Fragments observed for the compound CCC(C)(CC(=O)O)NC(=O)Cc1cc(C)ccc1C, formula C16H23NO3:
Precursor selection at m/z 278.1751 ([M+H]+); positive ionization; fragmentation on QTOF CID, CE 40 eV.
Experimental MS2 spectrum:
{"ms2": [[69.0697, 2, "C5H9+"], [72.0805, 4, "C4H10N+"], [73.0645, 4, "C4H9O+"], [91.0544, 7, "C7H7+"], [97.0648, 9, "C6H9O+"], [117.0697, 2, "C9H9+"], [119.0856, 100, "C9H11+"]]}
